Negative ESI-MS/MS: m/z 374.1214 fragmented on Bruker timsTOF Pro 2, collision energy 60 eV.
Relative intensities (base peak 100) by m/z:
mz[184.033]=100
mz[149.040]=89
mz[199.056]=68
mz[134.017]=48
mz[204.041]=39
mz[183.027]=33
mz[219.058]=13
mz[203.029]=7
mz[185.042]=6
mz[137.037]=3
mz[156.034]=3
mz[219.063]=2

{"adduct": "[M-H]-", "formula": "C20H19F2NO4", "name": "1-{2',3-difluoro-4'-methoxy-[1,1'-biphenyl]-4-carbonyl}piperidine-4-carboxylic acid", "smiles": "COc1ccc(-c2ccc(C(=O)N3CCC(C(=O)O)CC3)c(F)c2)c(F)c1"}
